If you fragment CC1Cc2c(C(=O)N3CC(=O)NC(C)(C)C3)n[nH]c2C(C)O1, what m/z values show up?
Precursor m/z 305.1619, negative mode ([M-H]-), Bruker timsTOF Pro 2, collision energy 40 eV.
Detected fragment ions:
>30%: 107.0613 [C6H7N2-],132.0564 [C7H6N3-],134.0485 [C7H6N2O-],150.0674 [C7H8N3O-],194.0936 [C9H12N3O2-],218.1306 [C12H16N3O-]
5-30%: 243.1251 [C13H15N4O-],261.1353 [C13H17N4O2-]
CCS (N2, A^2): 177.8
